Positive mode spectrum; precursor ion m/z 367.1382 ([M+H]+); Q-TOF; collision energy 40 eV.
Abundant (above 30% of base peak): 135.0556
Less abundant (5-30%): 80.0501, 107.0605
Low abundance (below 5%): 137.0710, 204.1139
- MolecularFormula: C17H17F3N4O2
- Identify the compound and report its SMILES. CNc1ccc(C(=O)N2CCC(Oc3ccc(C(F)(F)F)cn3)C2)cn1
